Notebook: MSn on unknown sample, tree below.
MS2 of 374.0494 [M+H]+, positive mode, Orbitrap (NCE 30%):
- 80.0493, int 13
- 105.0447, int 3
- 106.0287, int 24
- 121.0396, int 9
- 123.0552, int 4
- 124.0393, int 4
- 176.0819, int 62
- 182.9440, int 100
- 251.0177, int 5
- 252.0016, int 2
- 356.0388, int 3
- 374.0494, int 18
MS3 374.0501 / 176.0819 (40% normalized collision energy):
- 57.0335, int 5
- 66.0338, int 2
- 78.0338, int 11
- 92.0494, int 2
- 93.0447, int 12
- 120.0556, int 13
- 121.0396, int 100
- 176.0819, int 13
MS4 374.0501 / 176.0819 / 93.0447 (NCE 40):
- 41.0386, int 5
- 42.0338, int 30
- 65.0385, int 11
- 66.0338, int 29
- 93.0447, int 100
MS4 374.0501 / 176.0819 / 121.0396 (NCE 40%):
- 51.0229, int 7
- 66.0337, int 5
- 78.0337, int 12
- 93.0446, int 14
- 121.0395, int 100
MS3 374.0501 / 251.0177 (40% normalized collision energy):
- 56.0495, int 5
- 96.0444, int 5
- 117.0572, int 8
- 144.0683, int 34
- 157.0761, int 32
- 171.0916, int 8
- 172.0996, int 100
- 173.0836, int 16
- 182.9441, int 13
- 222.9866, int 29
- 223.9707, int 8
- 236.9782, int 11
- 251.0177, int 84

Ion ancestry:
C17H17BrN3O2+, minus C8H7BrO gives C9H10N3O+, minus C4H5NO gives C5H5N2+
C17H17BrN3O2+, minus C8H7BrO gives C9H10N3O+, minus C3H5N gives C6H5N2O+
C17H17BrN3O2+, minus C6H5NO2 gives C11H12BrN2+
Formula: C17H16BrN3O2
Smiles: C(C)C1=NN(C(=O)c2ccncc2)C(O)(c2ccc(Br)cc2)C1
